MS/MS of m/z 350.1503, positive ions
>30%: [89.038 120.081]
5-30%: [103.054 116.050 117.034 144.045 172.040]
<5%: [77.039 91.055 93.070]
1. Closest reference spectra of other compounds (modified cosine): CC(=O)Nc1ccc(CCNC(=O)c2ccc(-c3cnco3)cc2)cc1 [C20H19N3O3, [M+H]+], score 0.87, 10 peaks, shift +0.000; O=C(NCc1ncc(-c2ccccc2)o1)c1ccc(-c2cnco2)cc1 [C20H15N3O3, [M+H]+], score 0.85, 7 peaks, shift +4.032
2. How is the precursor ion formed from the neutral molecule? [M+H]+
3. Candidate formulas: C20H19N3O3 (+1.1 ppm), C10H25FN3O7P (+4.6 ppm), C17H20F5NO (-10.0 ppm); 65 CHNOPSFCl formulas within 10 ppm
4. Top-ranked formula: C20H19N3O3
5. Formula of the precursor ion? C20H20N3O3+
6. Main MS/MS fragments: 172.040 C10H6NO2+; 144.045 C9H6NO+; 120.081 C8H10N+; 103.054 C8H7+; 89.038 C7H5+
7. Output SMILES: CC(=O)NCC(NC(=O)c1c[nH]c(=O)c2ccccc12)c1ccccc1
8. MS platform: Bruker timsTOF Pro 2
9. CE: 60 eV
10. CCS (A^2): 184.5
